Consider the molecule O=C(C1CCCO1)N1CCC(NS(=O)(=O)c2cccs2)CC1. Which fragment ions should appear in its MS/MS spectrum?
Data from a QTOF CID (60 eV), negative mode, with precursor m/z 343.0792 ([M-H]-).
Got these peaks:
LARGE, over 30% at m/z 161.9684 [C4H4NO2S2-], 82.9958 [C4H3S-], 77.9660 [NO2S-].
MEDIUM, 5 to 30% at m/z 187.9855 [C6H6NO2S2-], 146.9576 [C4H3O2S2-], 114.0564 [C5H8NO2-], 96.9988, 84.0454 [C4H6NO-], 63.9618 [O2S-].
SMALL, up to 5% at m/z 97.0106, 64.9696 [HO2S-].
Collision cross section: 182.3
